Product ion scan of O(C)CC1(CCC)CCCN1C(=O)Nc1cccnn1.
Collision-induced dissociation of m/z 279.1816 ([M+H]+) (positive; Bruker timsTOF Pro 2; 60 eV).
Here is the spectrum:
ProductMz | 67.0552 | 77.0396 | 79.0551 | 80.0506 | 81.0579 | 82.0657 | 84.0814 | 91.0547 | 96.0560 | 96.0813 | 108.0813 | 109.0882 | 110.0606 | 110.0969 | 122.0353 | 124.1125
Abund | 332 | 184 | 431 | 252 | 194 | 884 | 184 | 189 | 298 | 999 | 177 | 178 | 214 | 324 | 581 | 243
Collision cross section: 162.4
